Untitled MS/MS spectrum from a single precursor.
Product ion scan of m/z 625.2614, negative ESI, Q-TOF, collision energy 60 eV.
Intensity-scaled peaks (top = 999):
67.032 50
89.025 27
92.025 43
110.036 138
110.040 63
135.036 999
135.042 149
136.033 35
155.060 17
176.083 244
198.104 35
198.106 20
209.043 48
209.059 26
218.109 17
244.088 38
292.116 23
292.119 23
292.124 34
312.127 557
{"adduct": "[2M-H]-", "neutral_mass": "313.1339", "fragments": "312.127 C16H15FN5O-, 176.083 C9H10N3O-, 135.036 C7H4FN2-, 110.040 C6H5FN-, 110.036 C4H4N3O-", "formula": "C16H16FN5O", "smiles": "N(C(=O)c1cc[nH]n1)C1CCCN(c2ccc(C#N)cc2F)C1"}
